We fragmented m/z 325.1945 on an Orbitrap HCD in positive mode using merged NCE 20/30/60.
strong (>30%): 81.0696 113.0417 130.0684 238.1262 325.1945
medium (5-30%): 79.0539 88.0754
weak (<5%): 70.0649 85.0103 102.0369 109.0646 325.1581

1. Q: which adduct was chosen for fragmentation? [M+H]+
2. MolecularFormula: C17H28N2O2S
3. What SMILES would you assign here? O=C(NCC1(N2CCOCC2)CCSCC1)C1CC=CCC1
